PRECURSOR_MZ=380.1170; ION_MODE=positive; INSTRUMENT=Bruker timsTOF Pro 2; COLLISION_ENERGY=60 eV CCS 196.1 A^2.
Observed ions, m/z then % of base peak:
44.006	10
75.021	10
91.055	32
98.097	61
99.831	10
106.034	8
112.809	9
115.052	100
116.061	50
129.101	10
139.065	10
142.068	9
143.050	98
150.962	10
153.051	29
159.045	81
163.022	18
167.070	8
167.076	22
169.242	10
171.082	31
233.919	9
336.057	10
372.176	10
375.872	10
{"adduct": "[M+H]+", "formula": "C18H21NO6S", "precursor_ion": "C18H22NO6S+", "fragments": "167.070 C9H11O3+; 159.045 C10H7O2+; 143.050 C10H7O+; 142.068 C7H12NS+; 91.055 C7H7+", "smiles": "Cc1ccc(S(=O)(=O)Nc2ccc(C(=O)O)cc2OCCCO)c(C)c1"}
